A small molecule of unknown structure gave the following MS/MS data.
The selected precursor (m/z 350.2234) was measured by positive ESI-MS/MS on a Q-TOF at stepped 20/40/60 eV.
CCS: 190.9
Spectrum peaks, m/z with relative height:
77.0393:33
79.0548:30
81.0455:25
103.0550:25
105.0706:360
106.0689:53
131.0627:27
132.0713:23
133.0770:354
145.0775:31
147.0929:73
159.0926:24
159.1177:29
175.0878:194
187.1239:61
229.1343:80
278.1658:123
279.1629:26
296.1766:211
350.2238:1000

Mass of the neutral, [M+H]+ basis: 350.2234 - 1.0073 = 349.2161 Da
Only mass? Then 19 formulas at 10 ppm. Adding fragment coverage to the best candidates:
C19H28FN3O2 -1.2 ppm, 77%
C22H27N3O +2.0 ppm, 94%
C17H27F4N3 +5.8 ppm, 61%
C15H24FN9 +6.5 ppm, 94%
C19H31N3OS -7.6 ppm, 77%
Fragment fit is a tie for C22H27N3O and C15H24FN9. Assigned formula C22H27N3O (+2.0 ppm, RDBE 11).
Main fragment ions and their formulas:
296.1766 C18H22N3O+, loss of C4H6
278.1658 C18H20N3+, loss of C4H8O
229.1343 C14H17N2O+, loss of C8H11N
175.0878 C10H11N2O+, loss of C12H17N
147.0929 C9H11N2+, loss of C13H17NO
133.0770 C8H9N2+, loss of C14H19NO
105.0706 C8H9+, loss of C14H19N3O
On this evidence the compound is 1-(1-cyclobutyl-1H-pyrazol-5-yl)-N-[(3-methylphenyl)methyl]bicyclo[2.1.1]hexane-5-carboxamide (C22H27N3O), SMILES Cc1cccc(CNC(=O)C2C3CCC2(c2ccnn2C2CCC2)C3)c1.
